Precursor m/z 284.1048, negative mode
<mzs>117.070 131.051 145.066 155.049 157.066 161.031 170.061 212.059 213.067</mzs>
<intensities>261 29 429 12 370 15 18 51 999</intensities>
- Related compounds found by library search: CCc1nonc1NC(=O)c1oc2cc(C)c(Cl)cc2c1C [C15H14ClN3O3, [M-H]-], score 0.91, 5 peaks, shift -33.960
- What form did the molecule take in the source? [M-H]-
- Formula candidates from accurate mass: C8H21ClN5O2P (-0.2 ppm), C9H21Cl2N5O (-0.8 ppm), C12H16FN3O4 (-1.4 ppm), C15H15N3O3 (+2.6 ppm), C10H21F2N3S2 (-8.5 ppm); 28 CHNOPSFCl formulas within 10 ppm
- Molecular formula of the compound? C15H15N3O3
- Equivalents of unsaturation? 10
- Which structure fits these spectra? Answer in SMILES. CCc1nonc1NC(=O)c1oc2ccc(C)cc2c1C
- MS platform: Bruker timsTOF Pro 2
- CE: 40 eV
- CCS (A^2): 170.8
